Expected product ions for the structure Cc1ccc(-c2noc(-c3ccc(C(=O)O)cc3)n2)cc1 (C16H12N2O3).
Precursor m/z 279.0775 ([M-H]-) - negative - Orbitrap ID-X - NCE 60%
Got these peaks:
strong (>30%): 41.9981 90.0344 144.0323 [C8H4N2O-] 233.0714 [C15H9N2O-] 234.0792 [C15H10N2O-]
medium (5-30%): 89.0266 91.0184 [C6H3O-] 115.0297 [C7H3N2-] 117.0215 118.0293 130.0657 131.0610 [C8H7N2-] 143.0245 [C8H3N2O-] 206.0844 [C14H10N2-] 209.0715 220.0638 [C14H8N2O-] 235.0872 [C15H11N2O-] 266.0689 [C15H10N2O3-]
